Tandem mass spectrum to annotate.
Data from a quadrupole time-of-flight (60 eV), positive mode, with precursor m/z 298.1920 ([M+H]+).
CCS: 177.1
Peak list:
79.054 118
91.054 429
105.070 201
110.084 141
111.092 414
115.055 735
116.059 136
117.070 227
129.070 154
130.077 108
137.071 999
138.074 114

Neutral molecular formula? C18H23N3O
Assigned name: 1,3,5-trimethyl-N-{[1-(2-methylphenyl)cyclopropyl]methyl}-1H-pyrazole-4-carboxamide
What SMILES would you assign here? Cc1ccccc1C1(CNC(=O)c2c(C)nn(C)c2C)CC1
